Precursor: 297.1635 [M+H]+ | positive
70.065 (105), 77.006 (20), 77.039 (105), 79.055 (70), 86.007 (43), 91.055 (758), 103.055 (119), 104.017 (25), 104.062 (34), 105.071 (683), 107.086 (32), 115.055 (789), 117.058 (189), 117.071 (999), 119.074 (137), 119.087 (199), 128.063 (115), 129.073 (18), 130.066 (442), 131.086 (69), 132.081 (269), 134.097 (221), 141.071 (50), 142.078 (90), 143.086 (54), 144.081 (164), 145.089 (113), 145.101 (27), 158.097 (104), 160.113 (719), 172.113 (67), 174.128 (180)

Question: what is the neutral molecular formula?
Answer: C15H24N2O2S
Question: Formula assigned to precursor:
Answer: C15H25N2O2S+
Question: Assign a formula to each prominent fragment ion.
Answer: 117.071 C9H9+, 115.055 C9H7+, 91.055 C7H7+
Question: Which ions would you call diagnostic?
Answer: 91.055 = benzyl/tropylium
Question: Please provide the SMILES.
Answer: CC(CNS(=O)(=O)C(C)C)N1CCc2ccccc2C1
Question: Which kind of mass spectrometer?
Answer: Bruker timsTOF Pro 2
Question: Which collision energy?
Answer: 60 eV
Question: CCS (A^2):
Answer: 166.8
